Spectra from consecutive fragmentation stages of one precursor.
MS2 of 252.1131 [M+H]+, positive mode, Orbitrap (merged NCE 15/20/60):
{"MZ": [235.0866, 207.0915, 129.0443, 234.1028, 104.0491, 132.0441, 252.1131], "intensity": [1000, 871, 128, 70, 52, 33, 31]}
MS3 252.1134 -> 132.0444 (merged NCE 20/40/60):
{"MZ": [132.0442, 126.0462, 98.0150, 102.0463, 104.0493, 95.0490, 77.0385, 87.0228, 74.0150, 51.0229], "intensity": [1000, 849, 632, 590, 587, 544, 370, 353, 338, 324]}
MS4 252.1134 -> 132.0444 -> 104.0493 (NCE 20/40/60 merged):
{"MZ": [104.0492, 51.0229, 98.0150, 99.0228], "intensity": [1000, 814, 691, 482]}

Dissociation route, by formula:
C15H14N3O+ -(C7H8N2)-> C8H6NO+ -(CO)-> C7H6N+
- Molecular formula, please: C15H13N3O
- Elucidated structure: NC1N=C(c2ccccc2)c2ccccc2NC1=O
